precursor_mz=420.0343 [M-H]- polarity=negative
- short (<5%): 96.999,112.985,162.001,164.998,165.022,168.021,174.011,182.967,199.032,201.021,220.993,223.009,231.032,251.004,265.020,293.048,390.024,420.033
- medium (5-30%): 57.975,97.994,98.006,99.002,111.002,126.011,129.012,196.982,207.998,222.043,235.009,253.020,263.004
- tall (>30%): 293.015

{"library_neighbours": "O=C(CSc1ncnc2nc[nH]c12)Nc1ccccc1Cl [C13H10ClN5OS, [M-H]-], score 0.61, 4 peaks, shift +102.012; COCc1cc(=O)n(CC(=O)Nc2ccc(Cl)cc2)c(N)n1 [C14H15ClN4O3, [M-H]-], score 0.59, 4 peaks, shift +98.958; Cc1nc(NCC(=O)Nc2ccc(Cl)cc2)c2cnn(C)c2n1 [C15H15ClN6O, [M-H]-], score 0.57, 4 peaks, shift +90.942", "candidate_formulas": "C19H17Cl2N3O2S (-0.7 ppm), C22H12FNO5S (-1.1 ppm), C10H12F4N5O7P (+1.3 ppm), C14H11ClF3N5O5 (+3.6 ppm); 136 CHNOPSFCl formulas within 5 ppm", "formula": "C19H17Cl2N3O2S", "precursor_ion": "C19H16Cl2N3O2S-", "rdbe": "12", "groups": "amide; alcohol; thioether; benzene ring; imidazole; aryl chloride", "smiles": "O=C(CSc1ncc(CO)n1Cc1ccc(Cl)cc1)Nc1cccc(Cl)c1", "instrument": "Orbitrap ID-X", "collision_energy": "NCE 20/30/60 merged"}
